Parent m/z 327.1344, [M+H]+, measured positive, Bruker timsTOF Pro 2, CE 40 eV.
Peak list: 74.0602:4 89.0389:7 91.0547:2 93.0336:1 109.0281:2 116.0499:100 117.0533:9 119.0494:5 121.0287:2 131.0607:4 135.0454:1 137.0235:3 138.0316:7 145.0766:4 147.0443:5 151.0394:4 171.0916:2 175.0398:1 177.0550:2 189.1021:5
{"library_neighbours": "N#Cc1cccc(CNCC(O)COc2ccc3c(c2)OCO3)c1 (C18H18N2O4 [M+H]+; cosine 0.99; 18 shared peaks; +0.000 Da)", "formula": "C18H18N2O4", "fragments": "189.1021 C11H13N2O+; 147.0443 C9H7O2+; 119.0494 C8H7O+; 116.0499 C8H6N+; 89.0389 C7H5+", "smiles": "N#Cc1ccc(CNCC(O)COc2ccc3c(c2)OCO3)cc1"}
